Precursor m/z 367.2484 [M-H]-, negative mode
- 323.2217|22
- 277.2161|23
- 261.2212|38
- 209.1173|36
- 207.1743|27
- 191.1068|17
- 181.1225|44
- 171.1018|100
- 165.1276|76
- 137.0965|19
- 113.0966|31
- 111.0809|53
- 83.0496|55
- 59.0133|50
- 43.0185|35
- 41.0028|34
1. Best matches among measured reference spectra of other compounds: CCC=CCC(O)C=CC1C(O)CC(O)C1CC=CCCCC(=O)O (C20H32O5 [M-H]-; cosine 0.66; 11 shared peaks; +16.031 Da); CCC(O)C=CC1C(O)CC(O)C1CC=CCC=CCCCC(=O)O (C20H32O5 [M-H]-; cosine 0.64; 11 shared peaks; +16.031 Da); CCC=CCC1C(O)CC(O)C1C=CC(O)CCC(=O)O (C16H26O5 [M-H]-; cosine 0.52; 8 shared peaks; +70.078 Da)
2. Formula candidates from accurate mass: C21H36O5 (-1.6 ppm), C22H37FOS (+2.1 ppm), C12H30F2N10O (-4.2 ppm); 12 CHNOPSFCl formulas within 5 ppm
3. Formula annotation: C21H36O5
4. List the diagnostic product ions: 59.0133 = acetate or sugar cross-ring ion
5. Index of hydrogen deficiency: 4
6. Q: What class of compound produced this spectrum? Eicosanoids
7. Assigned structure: CCCCCC(C)(O)C=CC1C(O)CC(O)C1CC=CCCCC(=O)O
8. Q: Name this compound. Carboprost
9. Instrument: Orbitrap ID-X
10. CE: 45% (normalized)
